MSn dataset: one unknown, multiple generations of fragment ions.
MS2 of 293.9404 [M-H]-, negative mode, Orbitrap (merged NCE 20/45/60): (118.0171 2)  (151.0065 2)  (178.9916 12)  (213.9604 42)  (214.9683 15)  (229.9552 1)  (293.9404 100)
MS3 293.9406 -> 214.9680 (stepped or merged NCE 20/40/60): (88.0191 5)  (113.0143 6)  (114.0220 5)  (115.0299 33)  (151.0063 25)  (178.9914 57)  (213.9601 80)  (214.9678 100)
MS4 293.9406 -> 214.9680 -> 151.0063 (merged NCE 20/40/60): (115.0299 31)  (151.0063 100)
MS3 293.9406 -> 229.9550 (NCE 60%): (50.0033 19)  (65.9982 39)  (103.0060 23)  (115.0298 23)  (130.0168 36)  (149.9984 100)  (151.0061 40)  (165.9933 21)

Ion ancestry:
C7H5ClN3O4S2- -(HNO2S)-> C7H4ClN2O2S- -(O2S)-> C7H4ClN2-
{"formula": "C7H6ClN3O4S2", "smiles": "NS(=O)(=O)c1cc2c(cc1Cl)NC=NS2(=O)=O", "name": "chlorothiazide"}
